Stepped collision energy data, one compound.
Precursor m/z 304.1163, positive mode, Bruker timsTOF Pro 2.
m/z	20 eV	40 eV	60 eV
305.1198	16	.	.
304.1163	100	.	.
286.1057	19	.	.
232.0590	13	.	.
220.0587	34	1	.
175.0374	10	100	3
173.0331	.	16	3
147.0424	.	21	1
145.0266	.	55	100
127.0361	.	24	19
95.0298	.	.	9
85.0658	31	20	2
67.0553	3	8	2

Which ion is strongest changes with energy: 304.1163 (C14H17F3NO3+) at the low end, 145.0266 (C7H4F3+) at the high end.
ADDUCT: [M+H]+
FRAGMENTS: 286.1057 C14H15F3NO2+, 232.0590 C10H9F3NO2+, 220.0587 C9H9F3NO2+, 175.0374 C8H6F3O+, 147.0424 C7H6F3+, 145.0266 C7H4F3+, 85.0658 C5H9O+
FORMULA: C14H16F3NO3
SMILES: O=C(COc1cccc(C(F)(F)F)c1)NCC1CCCO1
